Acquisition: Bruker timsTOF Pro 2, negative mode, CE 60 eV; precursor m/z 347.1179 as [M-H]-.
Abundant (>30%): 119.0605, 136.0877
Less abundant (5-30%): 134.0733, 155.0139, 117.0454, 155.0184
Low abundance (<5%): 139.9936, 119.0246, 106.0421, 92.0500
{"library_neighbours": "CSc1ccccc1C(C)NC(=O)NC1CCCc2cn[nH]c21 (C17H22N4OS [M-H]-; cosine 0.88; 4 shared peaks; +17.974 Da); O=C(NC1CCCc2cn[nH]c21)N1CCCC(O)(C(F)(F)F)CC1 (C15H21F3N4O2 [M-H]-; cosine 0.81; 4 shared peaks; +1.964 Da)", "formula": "C16H20N4O3S", "fragments": "136.0877 C7H10N3-; 134.0733 C7H8N3-; 119.0605 C7H7N2-", "groups": "sulfone, urea, benzene ring, pyrazole", "smiles": "CS(=O)(=O)c1ccc(CNC(=O)NC2CCCc3cn[nH]c32)cc1", "name": "1-[(4-methanesulfonylphenyl)methyl]-3-(4,5,6,7-tetrahydro-1H-indazol-7-yl)urea"}
